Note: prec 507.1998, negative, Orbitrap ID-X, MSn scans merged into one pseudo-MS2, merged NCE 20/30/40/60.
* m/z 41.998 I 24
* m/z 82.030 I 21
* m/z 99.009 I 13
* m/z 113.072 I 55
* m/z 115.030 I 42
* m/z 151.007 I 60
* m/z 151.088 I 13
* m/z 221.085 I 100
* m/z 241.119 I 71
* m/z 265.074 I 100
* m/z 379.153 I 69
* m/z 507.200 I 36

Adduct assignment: [M-H]-
Top-ranked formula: C24H33ClN4O6
SMILES: C1CC(C(=O)NC2CC(=O)OC2OCC)N(C(=O)C(NC(=O)c2ccc(N)c(Cl)c2)C(C)(C)C)C1
Annotated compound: Belnacasan
